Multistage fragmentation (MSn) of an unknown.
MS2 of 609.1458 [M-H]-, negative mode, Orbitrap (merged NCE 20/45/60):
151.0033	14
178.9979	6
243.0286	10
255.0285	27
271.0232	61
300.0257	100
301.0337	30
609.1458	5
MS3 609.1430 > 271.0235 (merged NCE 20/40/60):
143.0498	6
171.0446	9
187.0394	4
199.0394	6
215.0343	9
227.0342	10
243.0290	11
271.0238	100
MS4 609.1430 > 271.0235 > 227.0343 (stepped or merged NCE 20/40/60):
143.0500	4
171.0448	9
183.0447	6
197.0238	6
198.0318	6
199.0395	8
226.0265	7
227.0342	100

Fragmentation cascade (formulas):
C27H29O16- -(C13H22O10)-> C14H7O6- -(CO2)-> C13H7O4-
{"formula": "C27H30O16", "smiles": "CC1OC(OCC2OC(Oc3c(-c4ccc(O)c(O)c4)oc4cc(O)cc(O)c4c3=O)C(O)C(O)C2O)C(O)C(O)C1O"}
